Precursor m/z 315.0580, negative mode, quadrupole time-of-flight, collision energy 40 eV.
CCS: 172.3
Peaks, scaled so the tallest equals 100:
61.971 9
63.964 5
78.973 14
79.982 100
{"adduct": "[M-H]-", "neutral_mass": "316.0648", "candidate_formulas": "C13H14ClF5O (-0.2 ppm), C13H17ClN2O3S (+1.4 ppm), C9H16O12 (+3.5 ppm); 78 CHNOPSFCl formulas within 10 ppm", "formula": "C13H17ClN2O3S", "fragments": "79.982 H2NO2S-; 78.973 HNO2S-; 63.964 O2S-; 61.971 NOS-", "rdbe": "6", "groups": "amide, sulfonamide, benzene ring, piperidine, aryl chloride", "smiles": "Cc1ccc(C(=O)N2CCCC(S(N)(=O)=O)C2)c(Cl)c1"}
